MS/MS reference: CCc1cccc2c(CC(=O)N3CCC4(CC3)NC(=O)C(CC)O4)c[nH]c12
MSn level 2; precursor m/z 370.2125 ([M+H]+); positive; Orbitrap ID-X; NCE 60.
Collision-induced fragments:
70.0648: 21 C4H8N+
82.0648: 26 C5H8N+
86.0597: 3 C4H8NO+
130.0650: 2 C9H8N+
143.0729: 7 C10H9N+
158.0963: 100 C11H12N+
170.0967: 2 C12H12N+
172.1121: 2
177.0775: 2
186.0916: 2 C12H12NO+
